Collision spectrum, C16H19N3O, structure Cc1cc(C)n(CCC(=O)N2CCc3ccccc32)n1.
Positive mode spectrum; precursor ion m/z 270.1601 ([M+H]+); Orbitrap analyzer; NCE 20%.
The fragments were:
151.0867:100 174.0916:55 97.0761:24 270.1603:10
